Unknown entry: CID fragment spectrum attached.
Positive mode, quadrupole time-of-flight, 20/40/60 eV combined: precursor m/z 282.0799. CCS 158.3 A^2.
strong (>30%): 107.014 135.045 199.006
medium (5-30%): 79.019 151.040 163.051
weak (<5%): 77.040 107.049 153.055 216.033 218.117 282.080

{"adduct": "[M+H-H2O]+", "formula": "C13H17NO5S", "groups": "alcohol, sulfonamide, benzene ring", "smiles": "O=S(=O)(NCC1(O)CCC1)c1ccc2c(c1)OCCO2", "name": "N-[(1-hydroxycyclobutyl)methyl]-2,3-dihydro-1,4-benzodioxine-6-sulfonamide"}
